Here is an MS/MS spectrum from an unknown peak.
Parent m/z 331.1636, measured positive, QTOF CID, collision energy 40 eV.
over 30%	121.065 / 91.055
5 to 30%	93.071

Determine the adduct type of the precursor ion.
[M+H]+
Determine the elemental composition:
C16H21F3N2O2
What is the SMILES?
COc1ccccc1CNC1CCC(C(F)(F)F)N(C(C)=O)C1
